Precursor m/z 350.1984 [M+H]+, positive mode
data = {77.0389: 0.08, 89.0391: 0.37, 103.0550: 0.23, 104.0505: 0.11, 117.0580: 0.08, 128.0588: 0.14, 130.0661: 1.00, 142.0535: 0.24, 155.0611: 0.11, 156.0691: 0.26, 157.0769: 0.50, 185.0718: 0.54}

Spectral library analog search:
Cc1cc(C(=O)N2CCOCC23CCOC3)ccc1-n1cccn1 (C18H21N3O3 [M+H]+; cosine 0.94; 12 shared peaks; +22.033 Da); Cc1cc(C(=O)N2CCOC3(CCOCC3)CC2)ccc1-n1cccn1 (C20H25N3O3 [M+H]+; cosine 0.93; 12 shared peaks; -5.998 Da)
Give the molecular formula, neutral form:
C20H23N5O
Which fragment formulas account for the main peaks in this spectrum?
185.0718 C11H9N2O+, 157.0769 C10H9N2+, 156.0691 C10H8N2+, 142.0535 C9H6N2+, 130.0661 C9H8N+, 104.0505 C7H6N+, 103.0550 C8H7+, 89.0391 C7H5+
Moieties:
amide, benzene ring, piperidine, imidazole, pyrazole
Annotated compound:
4-[(1H-imidazol-2-yl)methyl]-1-[3-methyl-4-(1H-pyrazol-1-yl)benzoyl]piperidine
Q: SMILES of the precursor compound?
Cc1cc(C(=O)N2CCC(Cc3ncc[nH]3)CC2)ccc1-n1cccn1
Which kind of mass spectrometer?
Bruker timsTOF Pro 2
Energy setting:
60 eV
CCS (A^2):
191.1
